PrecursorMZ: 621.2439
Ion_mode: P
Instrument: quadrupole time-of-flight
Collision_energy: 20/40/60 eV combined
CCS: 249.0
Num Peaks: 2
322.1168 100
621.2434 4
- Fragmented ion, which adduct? [2M+Na]+
- What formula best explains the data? C16H17N3O3
- Which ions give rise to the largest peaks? 322.1168 C16H17N3NaO3+
